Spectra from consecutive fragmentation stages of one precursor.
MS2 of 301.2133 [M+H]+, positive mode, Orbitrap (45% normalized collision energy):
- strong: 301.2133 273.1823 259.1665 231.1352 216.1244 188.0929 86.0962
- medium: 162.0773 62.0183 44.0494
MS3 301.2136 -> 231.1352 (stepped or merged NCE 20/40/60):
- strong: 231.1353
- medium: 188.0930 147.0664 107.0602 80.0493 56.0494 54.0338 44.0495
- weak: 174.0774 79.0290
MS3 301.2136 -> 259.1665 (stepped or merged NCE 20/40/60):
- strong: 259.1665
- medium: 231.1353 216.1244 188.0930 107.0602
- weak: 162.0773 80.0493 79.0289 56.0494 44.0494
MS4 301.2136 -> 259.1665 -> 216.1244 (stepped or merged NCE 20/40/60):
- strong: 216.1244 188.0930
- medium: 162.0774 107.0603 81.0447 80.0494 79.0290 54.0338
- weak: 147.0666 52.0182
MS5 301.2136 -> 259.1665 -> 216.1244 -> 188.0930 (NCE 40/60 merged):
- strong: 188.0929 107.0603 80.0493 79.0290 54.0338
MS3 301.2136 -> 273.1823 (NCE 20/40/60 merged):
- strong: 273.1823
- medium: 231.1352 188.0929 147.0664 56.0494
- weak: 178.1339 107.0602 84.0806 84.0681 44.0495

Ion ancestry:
C16H25N6+ -(C5H10)-> C11H15N6+
C16H25N6+ -(C3H6)-> C13H19N6+ -(C2H5N)-> C11H14N5+ -(C2H4)-> C9H10N5+
C16H25N6+ -(C2H4)-> C14H21N6+
{"formula": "C16H24N6", "name": "1-{3-CYCLOBUTYL-[1,2,4]TRIAZOLO[4,3-B]PYRIDAZIN-6-YL}-4-(PROPAN-2-YL)PIPERAZINE", "smiles": "CC(C)N1CCN(c2ccc3nnc(C4CCC4)n3n2)CC1"}
